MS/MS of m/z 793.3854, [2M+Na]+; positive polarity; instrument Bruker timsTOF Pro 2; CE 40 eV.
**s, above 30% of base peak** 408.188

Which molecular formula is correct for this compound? C19H26F3N3O2.
